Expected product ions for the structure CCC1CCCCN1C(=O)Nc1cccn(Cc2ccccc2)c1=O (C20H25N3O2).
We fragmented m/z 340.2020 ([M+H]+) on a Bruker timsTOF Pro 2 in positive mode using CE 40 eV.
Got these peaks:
Tall (above 30% of base peak): 91.0547 [C7H7+] / 114.1284 [C7H16N+] | Medium (5-30%): 140.1079 [C8H14NO+] | Short (below 5%): 97.1016 [C7H13+] / 112.1126 [C7H14N+] / 227.0823 [C13H11N2O2+]
